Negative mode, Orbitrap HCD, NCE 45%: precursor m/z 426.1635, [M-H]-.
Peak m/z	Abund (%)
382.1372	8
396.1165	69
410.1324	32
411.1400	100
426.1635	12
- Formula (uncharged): C23H23F2N3O3
- What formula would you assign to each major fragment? 411.1400 C22H19F2N3O3-, 410.1324 C22H18F2N3O3-, 396.1165 C21H16F2N3O3-
- What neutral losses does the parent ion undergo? CH3 (a methyl radical) to 411.1400
- Putative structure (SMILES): COc1cc2nc(C(=O)N3CCCCC3)cc(Nc3ccc(F)c(F)c3)c2cc1OC
- What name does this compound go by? N-(3,4-DIFLUOROPHENYL)-6,7-DIMETHOXY-2-(PIPERIDINE-1-CARBONYL)QUINOLIN-4-AMINE
